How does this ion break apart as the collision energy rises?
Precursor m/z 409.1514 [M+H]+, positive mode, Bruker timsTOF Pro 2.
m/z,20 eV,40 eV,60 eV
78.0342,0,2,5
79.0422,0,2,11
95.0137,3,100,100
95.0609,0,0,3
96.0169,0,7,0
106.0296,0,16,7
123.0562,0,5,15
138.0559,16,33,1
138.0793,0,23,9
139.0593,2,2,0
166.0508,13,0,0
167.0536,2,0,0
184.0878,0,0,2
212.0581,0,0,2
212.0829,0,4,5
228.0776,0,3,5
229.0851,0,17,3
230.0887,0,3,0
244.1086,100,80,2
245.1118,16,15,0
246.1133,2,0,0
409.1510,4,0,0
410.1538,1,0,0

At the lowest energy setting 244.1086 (C13H14N3O2+) is the base peak; at the highest, 95.0137 (C5H3O2+) is.
{"formula": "C21H20N4O5", "smiles": "N(C(=O)C(C)NC(=O)c1ccoc1)c1ccc(NC(=O)c2cccnc2)c(OC)c1", "name": "N-(4-{2-[(furan-3-yl)formamido]propanamido}-2-methoxyphenyl)pyridine-3-carboxamide"}
